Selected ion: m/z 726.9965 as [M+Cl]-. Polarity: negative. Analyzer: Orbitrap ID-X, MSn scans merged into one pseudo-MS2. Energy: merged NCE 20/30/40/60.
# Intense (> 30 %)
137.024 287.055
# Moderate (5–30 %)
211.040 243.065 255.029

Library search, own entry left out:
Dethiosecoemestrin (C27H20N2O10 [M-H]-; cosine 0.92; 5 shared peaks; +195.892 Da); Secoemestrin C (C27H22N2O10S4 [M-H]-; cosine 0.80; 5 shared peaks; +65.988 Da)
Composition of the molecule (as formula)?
C28H24N2O11S4
Fragment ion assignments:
137.024 C7H5O3-
Structure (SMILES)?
COc1ccc(C(=O)OC2C=COC=C3C2N2C(=O)C4(OC)SSSSC2(C(=O)N4C)C3O)cc1Oc1cc(C=O)ccc1O
